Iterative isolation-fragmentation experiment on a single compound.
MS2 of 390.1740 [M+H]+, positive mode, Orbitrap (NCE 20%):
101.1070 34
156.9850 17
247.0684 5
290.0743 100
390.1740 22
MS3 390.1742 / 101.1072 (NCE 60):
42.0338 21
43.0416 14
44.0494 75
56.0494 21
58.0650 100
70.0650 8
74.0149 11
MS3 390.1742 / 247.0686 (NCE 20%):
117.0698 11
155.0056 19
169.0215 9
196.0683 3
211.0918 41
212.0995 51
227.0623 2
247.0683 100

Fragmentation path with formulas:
C21H26ClFN3O+, minus C16H13ClFNO gives C5H13N2+
Formula: C21H25ClFN3O
Smiles: Cc1ccc(C(CNC(=O)c2c(F)cccc2Cl)N2CCN(C)CC2)cc1
